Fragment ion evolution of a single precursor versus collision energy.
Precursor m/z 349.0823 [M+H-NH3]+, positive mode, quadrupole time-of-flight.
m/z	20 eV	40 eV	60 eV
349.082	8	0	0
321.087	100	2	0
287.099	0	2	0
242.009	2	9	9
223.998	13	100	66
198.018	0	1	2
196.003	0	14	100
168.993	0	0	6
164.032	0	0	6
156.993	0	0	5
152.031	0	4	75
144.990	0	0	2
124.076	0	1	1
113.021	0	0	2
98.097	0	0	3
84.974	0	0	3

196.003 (C9H4F2NS+) becomes the base peak at high energy, while 321.087 (C16H15F2N2OS+) holds that role at low energy.
1. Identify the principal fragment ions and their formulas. 321.087 C16H15F2N2OS+, 223.998 C10H4F2NOS+, 196.003 C9H4F2NS+
2. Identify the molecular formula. C17H17F2N3O2S
3. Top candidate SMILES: CN(C(=O)c1csc(-c2ccc(F)c(F)c2)n1)C1(C(N)=O)CCCC1
